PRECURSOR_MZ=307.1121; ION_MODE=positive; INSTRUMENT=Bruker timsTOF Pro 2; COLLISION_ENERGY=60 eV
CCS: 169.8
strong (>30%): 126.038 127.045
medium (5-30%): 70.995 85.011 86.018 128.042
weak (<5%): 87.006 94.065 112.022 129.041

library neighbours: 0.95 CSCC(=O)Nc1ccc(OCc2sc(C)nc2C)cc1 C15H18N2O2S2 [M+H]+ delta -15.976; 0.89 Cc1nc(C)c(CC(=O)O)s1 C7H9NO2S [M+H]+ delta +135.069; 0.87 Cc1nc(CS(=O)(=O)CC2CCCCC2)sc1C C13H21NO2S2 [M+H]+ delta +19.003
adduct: [M+H]+
candidate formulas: C15H18N2O3S (+3.3 ppm), C12H17ClF2N4O (-3.5 ppm), C8H21ClFN4O3P (+8.0 ppm), C10H16F2N6OS (-8.5 ppm), C20H18OS (-9.8 ppm); 54 CHNOPSFCl formulas within 10 ppm
formula: C15H18N2O3S
precursor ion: C15H19N2O3S+
smiles: COCC(=O)Nc1ccc(OCc2sc(C)nc2C)cc1
